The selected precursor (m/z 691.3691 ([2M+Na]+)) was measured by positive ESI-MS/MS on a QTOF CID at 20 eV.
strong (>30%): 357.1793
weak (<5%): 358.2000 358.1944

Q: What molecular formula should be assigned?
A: C18H26N2O4
Q: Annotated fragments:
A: 357.1793 C18H26N2NaO4+
